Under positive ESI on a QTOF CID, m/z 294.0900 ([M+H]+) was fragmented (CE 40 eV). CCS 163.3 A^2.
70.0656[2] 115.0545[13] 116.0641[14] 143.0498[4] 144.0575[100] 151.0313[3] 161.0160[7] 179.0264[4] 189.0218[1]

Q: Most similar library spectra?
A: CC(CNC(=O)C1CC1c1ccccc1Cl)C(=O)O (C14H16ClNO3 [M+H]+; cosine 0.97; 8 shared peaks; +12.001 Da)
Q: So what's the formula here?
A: C15H16ClNO3
Q: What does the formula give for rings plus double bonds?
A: 8
Q: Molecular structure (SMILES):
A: OC(=O)C1CCCN1C(=O)C1CC1c1ccccc1Cl
